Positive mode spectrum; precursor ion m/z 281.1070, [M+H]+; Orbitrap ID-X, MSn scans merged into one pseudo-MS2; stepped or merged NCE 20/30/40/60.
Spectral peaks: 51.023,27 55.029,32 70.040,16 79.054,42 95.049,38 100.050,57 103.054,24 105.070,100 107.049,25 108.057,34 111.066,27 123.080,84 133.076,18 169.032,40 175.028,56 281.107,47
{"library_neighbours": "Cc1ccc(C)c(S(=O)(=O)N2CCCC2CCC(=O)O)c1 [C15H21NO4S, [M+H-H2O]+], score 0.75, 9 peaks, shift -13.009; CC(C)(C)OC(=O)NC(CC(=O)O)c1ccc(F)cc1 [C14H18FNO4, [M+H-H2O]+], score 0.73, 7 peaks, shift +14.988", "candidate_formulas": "C12H22ClO3P (+0.8 ppm), C12H16N4O2S (+1.2 ppm), C10H18FN2O4P (+3.2 ppm), C7H11F3N8O (-3.8 ppm); 14 CHNOPSFCl formulas within 5 ppm", "formula": "C12H16N4O2S", "smiles": "Cc1ccc(S(=O)(=O)N(C)Cc2ncn[nH]2)c(C)c1"}
